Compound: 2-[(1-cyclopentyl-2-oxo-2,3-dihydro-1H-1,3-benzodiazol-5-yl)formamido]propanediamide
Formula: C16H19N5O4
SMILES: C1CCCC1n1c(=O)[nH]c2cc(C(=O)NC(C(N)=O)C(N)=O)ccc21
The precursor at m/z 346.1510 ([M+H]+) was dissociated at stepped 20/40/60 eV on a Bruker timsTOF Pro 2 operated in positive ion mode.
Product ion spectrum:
105.045	149
133.040	363
161.035	999
172.051	55
173.058	29
178.062	40
188.046	203
190.061	32
200.044	21
217.072	35
229.098	406
233.068	155
244.035	226
261.063	39
278.089	117
285.135	40
301.129	47
312.098	84
329.125	102
346.151	444
CCS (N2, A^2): 191.0
